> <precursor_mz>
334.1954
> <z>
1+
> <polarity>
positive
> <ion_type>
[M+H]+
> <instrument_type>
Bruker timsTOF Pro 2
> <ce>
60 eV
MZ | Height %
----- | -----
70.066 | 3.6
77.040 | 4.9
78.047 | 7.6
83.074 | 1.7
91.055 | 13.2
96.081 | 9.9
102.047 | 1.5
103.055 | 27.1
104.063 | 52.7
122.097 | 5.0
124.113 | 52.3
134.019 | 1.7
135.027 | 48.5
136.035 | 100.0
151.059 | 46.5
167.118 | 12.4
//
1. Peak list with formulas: 151.059 C9H11S+; 136.035 C8H8S+; 135.027 C8H7S+; 124.113 C8H14N+; 104.063 C8H8+
2. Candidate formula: C18H27N3OS
3. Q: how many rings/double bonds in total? 7
4. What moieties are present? tertiary amine, urea, thioether, benzene ring, piperidine, pyrrolidine
5. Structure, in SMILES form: CSc1ccc(C(C)NC(=O)NC2CCN3CCCC3C2)cc1
